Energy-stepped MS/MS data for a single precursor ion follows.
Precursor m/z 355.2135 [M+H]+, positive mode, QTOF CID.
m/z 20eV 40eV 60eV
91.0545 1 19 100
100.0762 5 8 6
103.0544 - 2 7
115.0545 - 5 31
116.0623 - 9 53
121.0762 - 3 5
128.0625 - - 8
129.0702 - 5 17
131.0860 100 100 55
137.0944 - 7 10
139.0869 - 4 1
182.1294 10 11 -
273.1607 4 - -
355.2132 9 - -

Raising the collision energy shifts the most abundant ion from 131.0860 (C10H11+) to 91.0545 (C7H7+).
Q: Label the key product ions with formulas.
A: 182.1294 C9H16N3O+, 131.0860 C10H11+, 129.0702 C10H9+, 116.0623 C9H8+, 115.0545 C9H7+, 91.0545 C7H7+
Q: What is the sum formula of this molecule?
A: C20H26N4O2
Q: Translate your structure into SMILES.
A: Cn1cc(C2(C)CN(C(=O)NCc3ccc(C4CC4)cc3)CCO2)cn1
